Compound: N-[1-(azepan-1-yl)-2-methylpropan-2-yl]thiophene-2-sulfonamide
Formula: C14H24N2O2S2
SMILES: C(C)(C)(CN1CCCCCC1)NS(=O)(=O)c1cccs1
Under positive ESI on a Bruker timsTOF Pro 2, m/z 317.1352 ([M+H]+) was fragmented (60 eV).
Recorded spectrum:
82.9950 42 C4H3S+
84.0808 27 C5H10N+
98.0967 58 C6H12N+
98.9900 74
110.0966 82 C7H12N+
124.1125 100 C8H14N+
146.9573 54 C4H3O2S2+
154.1595 77 C10H20N+
Ion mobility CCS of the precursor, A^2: 167.1
